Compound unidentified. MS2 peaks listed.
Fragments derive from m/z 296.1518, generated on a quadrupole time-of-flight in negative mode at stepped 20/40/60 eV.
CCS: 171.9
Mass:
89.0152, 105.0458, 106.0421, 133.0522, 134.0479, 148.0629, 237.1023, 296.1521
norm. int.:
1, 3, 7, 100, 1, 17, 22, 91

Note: [M-H]- assumed; M = 296.1518 + 1.0073 = 297.1591 Da.
Exam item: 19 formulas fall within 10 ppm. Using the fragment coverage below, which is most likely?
C16H19N5O +0.4 ppm, 100%
C15H23NO5 +4.9 ppm, 96%
C14H24N3O2P -5.2 ppm, 100%
Tied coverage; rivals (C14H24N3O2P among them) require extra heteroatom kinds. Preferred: C16H19N5O, +0.4 ppm, RDBE 10.
Here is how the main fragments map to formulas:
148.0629 C6H6N5-, loss of C10H12O
133.0522 C6H5N4-, loss of C10H13NO
The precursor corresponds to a C16H19N5O species with structure Cc1nnc2ccc(NC(CCCO)c3ccccc3)nn12.
